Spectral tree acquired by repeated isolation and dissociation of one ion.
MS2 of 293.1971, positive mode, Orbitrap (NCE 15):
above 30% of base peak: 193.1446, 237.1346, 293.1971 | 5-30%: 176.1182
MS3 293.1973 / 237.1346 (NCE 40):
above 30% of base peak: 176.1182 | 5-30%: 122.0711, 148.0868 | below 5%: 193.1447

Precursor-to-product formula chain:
C15H25N4O2+, minus C4H8 gives C11H17N4O2+
ADDUCT	[M+H]+
FORMULA	C15H24N4O2
SMILES	CC(C)(C)OC(=O)NC1CCCN(c2ncccc2N)C1
NAME	tert-butyl (1-(3-aminopyridin-2-yl)piperidin-3-yl)carbamate
